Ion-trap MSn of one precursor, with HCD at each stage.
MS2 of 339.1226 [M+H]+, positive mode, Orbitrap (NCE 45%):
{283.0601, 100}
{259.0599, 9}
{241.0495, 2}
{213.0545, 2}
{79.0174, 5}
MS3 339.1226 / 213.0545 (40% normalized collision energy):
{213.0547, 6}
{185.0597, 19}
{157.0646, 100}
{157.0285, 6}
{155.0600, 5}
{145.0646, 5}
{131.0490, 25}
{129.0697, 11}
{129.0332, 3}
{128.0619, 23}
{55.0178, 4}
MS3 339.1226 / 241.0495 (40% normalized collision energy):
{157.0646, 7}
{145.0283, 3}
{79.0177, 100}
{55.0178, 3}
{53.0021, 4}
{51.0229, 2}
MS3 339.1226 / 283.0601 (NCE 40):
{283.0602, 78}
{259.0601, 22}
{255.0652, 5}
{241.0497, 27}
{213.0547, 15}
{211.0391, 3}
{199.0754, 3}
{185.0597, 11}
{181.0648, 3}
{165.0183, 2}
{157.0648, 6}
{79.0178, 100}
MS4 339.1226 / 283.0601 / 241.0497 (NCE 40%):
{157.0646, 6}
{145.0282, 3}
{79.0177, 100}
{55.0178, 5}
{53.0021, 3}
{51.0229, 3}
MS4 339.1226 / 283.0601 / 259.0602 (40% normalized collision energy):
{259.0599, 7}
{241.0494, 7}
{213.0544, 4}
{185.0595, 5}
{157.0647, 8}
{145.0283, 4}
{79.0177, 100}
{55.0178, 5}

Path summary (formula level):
C20H19O5+, minus C7H10O2 gives C13H9O3+
C20H19O5+, minus C6H10O gives C14H9O4+
C20H19O5+, minus C4H8 gives C16H11O5+, minus C2H2O gives C14H9O4+
C20H19O5+, minus C4H8 gives C16H11O5+, minus C2 gives C14H11O5+
1. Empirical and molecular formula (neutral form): C20H18O5
2. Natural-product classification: Shikimates and Phenylpropanoids; Isoflavonoids; Isoflavones
3. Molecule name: Lupiwighteone
4. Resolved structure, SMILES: CC(C)=CCc1c(O)cc(O)c2c(=O)c(-c3ccc(O)cc3)coc12
